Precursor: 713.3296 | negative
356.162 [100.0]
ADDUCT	[2M-H]-
FORMULA	C19H23N3O4
FRAGMENTS	356.162 C19H22N3O4-
INSTRUMENT	Bruker timsTOF Pro 2
COLLISION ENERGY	20 eV
CCS	263.6
